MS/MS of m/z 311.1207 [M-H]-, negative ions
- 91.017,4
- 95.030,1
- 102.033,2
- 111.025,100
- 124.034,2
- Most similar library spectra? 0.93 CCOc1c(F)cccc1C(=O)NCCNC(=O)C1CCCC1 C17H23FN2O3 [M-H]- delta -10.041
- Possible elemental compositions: C9H19F2N6O2P (+1.5 ppm), C18H17FN2O2 (+1.8 ppm), C15H18F2N2O3 (-1.8 ppm), C14H23ClF2O3 (-7.7 ppm), C13H15F3N6 (-9.8 ppm); 39 CHNOPSFCl formulas within 10 ppm
- Empirical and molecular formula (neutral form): C18H17FN2O2
- Give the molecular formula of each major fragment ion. 111.025 C6H4FO-; 91.017 C6H3O-
- How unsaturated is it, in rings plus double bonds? 11
- SMILES: CC(C#N)CNC(=O)c1cccc(COc2cccc(F)c2)c1
- MS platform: Bruker timsTOF Pro 2
- Which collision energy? 60 eV
- Collision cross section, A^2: 182.2
